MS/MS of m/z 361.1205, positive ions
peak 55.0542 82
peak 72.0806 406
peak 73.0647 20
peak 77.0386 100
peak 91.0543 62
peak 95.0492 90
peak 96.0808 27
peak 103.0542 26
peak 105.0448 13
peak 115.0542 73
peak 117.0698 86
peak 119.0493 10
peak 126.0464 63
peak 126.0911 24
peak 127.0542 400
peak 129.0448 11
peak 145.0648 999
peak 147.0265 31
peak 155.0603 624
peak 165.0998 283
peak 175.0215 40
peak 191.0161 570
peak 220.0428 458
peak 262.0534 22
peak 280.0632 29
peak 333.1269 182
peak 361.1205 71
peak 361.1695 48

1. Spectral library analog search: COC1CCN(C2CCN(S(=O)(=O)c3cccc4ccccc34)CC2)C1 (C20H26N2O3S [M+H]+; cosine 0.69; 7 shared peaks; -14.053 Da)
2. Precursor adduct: [M+H-H2O]+
3. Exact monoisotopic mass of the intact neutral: 378.1249
4. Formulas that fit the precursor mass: C9H21F3N8OS2 (+1.6 ppm), C18H22N2O5S (-3.1 ppm), C13H26Cl2F2N4S (+3.9 ppm), C14H18N8O3S (+4.0 ppm); 67 CHNOPSFCl formulas within 5 ppm
5. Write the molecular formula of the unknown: C18H22N2O5S
6. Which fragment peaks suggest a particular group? 77.0386 = phenyl
7. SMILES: CC(C)(CNC(=O)CCNS(=O)(=O)c1ccc2ccccc2c1)C(=O)O
8. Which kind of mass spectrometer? Orbitrap ID-X, MSn scans merged into one pseudo-MS2
9. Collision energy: merged NCE 20/30/40/60
